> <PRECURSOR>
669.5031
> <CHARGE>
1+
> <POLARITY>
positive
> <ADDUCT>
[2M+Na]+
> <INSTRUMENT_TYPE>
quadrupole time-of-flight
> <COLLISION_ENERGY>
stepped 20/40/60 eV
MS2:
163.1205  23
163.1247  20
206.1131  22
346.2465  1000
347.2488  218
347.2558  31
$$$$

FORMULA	C18H33N3O2
PRECURSOR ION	C36H66N6NaO4+
FRAGMENTS	346.2465 C18H33N3NaO2+
GROUPS	tertiary amine, urea, piperidine
SMILES	O=C(NCCOC1CCCCCC1)NC1CCN(C2CC2)CC1
